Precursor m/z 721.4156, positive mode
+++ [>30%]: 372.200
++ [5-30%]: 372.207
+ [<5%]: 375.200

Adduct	[2M+Na]+
Formula	C17H27N5O3
Instrument	Bruker timsTOF Pro 2
Collision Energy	20 eV
Ccs	258.5
